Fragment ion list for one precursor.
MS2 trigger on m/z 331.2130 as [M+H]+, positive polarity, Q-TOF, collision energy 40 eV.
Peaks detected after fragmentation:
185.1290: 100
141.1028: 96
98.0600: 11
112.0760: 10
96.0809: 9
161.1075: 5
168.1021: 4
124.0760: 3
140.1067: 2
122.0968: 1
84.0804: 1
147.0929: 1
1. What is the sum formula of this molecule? C18H26N4O2
2. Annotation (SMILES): Cc1cc2ncn(CC(O)CN3CCC(C(N)=O)CC3)c2cc1C
